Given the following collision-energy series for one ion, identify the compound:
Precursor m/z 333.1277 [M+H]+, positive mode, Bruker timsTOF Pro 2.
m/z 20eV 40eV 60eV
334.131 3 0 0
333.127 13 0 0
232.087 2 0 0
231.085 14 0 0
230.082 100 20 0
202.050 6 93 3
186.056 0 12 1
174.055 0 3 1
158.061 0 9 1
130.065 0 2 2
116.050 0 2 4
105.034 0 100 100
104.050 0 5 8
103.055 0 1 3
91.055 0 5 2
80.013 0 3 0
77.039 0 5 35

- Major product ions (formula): 230.082 C13H12NO3+; 202.050 C11H8NO3+; 186.056 C11H8NO2+; 77.039 C6H5+
- Determine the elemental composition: C17H20N2O3S
- Enter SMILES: CCOC(=O)c1nc(-c2ccccc2)oc1CN1CCSCC1
